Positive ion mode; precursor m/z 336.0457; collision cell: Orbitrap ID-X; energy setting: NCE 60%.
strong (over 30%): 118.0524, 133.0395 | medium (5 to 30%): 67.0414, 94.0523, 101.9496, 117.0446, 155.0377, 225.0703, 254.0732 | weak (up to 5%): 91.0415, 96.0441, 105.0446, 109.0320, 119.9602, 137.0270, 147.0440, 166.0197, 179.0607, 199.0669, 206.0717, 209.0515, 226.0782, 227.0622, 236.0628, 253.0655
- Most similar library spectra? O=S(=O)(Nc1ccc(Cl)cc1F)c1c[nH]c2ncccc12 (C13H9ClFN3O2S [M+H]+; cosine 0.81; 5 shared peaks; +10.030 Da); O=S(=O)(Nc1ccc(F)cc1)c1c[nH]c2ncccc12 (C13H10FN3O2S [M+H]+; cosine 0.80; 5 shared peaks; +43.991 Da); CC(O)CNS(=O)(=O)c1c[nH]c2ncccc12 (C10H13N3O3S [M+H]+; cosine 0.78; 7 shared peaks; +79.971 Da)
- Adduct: [M+H]+
- Possible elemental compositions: C16H14ClNO3S (+0.4 ppm), C8H16Cl2FN5O2S (-0.5 ppm), C9H13F3NO7P (+0.7 ppm), C15H14NO4PS (+0.9 ppm), C14H10FN3O4S (+2.4 ppm); 46 CHNOPSFCl formulas within 5 ppm
- Neutral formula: C14H10FN3O4S
- Key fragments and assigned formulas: 118.0524 C7H6N2+; 117.0446 C7H5N2+; 91.0415 C6H5N+
- SMILES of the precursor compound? c1ccnc2[nH]cc(S(=O)(=O)Nc3ccc(F)cc3C(=O)O)c12
